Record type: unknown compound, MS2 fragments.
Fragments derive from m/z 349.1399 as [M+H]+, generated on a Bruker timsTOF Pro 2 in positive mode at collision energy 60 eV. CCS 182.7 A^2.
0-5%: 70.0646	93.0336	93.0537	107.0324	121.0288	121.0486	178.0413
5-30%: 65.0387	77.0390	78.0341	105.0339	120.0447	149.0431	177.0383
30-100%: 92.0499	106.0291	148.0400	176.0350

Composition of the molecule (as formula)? C17H20N2O6. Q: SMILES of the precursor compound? O=C(O)CCN(C(=O)c1ccc2c(c1)OCC(=O)N2)C1CCOCC1.
